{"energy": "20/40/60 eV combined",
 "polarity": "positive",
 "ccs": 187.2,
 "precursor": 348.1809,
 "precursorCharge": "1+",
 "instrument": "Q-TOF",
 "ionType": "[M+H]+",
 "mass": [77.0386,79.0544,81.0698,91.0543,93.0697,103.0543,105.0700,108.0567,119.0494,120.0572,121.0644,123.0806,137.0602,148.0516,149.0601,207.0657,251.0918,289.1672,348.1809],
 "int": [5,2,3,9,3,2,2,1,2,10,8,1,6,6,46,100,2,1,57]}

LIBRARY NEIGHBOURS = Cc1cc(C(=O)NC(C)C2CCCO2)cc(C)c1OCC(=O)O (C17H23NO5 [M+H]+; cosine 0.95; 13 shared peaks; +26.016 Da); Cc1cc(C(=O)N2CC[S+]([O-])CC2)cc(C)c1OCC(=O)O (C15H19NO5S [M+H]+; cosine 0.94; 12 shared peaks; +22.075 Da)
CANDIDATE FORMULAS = C15H21F4N5 (+0.9 ppm), C19H25NO5 (+1.0 ppm), C14H26ClN5O3 (+3.5 ppm), C16H29NO5S (-8.7 ppm); 41 CHNOPSFCl formulas within 10 ppm
FORMULA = C19H25NO5
RDBE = 8
SMILES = Cc1cc(C(=O)N2CCOC3CCCCC32)cc(C)c1OCC(=O)O
